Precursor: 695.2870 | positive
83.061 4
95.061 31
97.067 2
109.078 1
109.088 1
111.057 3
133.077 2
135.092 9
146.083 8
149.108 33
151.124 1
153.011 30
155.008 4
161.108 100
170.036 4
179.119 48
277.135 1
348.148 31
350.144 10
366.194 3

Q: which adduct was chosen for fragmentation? [2M+H]+
Theoretical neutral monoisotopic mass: 347.1401
Molecular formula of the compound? C18H22ClN3O2
Notes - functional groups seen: amide; alcohol; benzene ring; pyrazole; aryl chloride
Molecular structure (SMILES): Cc1ccc(C(=O)NC(c2cnn(C)c2)C2(CO)CCC2)c(Cl)c1
Which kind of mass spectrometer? Bruker timsTOF Pro 2
Energy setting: 60 eV
CCS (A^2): 264.1
